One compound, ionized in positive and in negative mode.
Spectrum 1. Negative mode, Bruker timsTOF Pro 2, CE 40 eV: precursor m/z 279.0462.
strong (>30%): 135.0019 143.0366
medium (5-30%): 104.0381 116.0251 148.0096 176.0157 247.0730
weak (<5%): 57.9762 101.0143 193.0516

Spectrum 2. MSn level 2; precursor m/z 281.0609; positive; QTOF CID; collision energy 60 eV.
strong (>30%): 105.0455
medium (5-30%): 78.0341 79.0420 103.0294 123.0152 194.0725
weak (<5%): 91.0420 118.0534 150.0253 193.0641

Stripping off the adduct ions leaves 280.0535 from 279.0462 as [M-H]-; 280.0536 from 281.0609 as [M+H]+.
Which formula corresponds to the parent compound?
C13H8N6S
Identify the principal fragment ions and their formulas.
from the [M+H]+ precursor, 105.0455 C6H5N2+; 103.0294 C6H3N2+; 79.0420 C5H5N+; 78.0341 C5H4N+
Identify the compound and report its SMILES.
N#Cc1ccc(Sc2nnc(-c3ccncc3)[nH]2)nc1
